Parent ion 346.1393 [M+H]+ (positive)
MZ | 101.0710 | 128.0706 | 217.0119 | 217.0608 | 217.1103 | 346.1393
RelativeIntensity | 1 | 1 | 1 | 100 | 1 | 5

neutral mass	345.1325
formula	C17H19N3O5
precursor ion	C17H20N3O5+
fragments	217.0608 C11H9N2O3+
smiles	CC1(c2cccc(C(=O)N3CC4COCC(C3)O4)c2)NC(=O)NC1=O
instrument	Orbitrap ID-X
collision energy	NCE 30
